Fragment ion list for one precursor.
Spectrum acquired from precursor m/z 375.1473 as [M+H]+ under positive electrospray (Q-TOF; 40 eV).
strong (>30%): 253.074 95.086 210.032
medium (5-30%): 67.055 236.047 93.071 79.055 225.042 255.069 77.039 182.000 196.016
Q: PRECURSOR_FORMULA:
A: C16H22F3N4OS+
Q: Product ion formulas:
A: 253.074 C8H12F3N4S+, 236.047 C8H9F3N3S+, 210.032 C6H7F3N3S+, 95.086 C7H11+, 67.055 C5H7+
Q: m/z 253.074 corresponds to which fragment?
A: C8H12F3N4S+
Q: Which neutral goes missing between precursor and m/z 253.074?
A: C8H10O
Q: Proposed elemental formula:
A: C16H21F3N4OS
Q: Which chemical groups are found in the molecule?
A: amide, aniline nitrogen, trifluoromethyl
Q: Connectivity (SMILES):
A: C=CCC(CC=C)C(=O)N1CCCN(c2nnc(C(F)(F)F)s2)CC1
